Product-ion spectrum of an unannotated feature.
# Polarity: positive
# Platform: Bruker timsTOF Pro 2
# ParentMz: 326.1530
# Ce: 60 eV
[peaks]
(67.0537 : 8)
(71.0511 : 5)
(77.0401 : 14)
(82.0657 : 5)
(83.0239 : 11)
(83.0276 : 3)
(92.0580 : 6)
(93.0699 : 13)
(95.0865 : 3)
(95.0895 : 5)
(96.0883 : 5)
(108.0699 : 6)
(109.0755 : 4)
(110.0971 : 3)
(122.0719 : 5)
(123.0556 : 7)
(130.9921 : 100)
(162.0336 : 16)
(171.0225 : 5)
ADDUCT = [M+H]+
FORMULA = C15H23N3O3S
GROUPS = sulfonamide; pyrazole
SMILES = CN(C(C1CC1)C1CC1)S(=O)(=O)c1cnn(C2CCOC2)c1
